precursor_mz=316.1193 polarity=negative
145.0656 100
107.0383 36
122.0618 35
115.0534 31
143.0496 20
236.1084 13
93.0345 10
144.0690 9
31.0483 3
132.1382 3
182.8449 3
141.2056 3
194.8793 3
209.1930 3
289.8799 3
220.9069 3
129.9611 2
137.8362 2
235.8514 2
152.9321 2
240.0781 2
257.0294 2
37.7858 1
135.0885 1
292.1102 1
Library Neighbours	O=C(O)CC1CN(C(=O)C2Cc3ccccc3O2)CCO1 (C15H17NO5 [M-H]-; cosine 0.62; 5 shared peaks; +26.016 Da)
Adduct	[M-H]-
Formula	C17H19NO5
Smiles	C1COC(CC(=O)O)CN1C(=O)C(C)c1cc2ccccc2o1
Instrument	Bruker timsTOF Pro 2
Collision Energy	40 eV
Ccs	188.6
